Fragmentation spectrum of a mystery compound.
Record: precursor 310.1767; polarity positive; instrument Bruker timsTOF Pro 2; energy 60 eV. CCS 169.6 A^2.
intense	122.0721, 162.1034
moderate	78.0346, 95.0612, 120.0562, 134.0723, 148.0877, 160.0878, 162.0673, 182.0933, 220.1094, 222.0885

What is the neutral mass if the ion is [M+H]+? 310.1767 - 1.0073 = 309.1694 Da.
Mass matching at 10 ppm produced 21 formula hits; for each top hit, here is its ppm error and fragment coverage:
C15H23N3O4 +1.8 ppm, 100%
C12H24FN3O5 -1.9 ppm, 96%
C13H28NO5P -3.5 ppm, 92%
C13H20FN7O -6.2 ppm, 94%
Going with C15H23N3O4 here - most fragments fit it, +1.8 ppm off, RDBE 6.
Explained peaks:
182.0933 C8H12N3O2+, loss of C7H12O2
162.1034 C9H12N3+, loss of C6H12O4
162.0673 C8H8N3O+, loss of C7H16O3
148.0877 C8H10N3+, loss of C7H14O4
122.0721 C6H8N3+, loss of C9H16O4
Annotation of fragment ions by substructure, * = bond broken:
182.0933 *c1nnc2n1CCC(C(=O)OC)C2
122.0721 *c1nnc2n1CCC(*)C2
Taken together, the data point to COC(=O)C1CCn2c(nnc2C2(OC(C)C)CCOC2)C1 (C15H23N3O4).
